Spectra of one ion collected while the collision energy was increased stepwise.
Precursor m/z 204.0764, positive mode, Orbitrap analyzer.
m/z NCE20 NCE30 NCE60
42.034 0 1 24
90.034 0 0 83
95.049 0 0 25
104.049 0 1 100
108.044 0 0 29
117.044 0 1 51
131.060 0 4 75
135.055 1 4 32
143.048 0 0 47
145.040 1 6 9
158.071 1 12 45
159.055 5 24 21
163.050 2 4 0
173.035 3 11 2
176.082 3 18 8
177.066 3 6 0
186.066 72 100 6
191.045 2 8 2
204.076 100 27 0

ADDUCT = [M+H]+
FORMULA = C10H9N3O2
SMILES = Cn1cc(-c2ncccc2C(=O)O)cn1
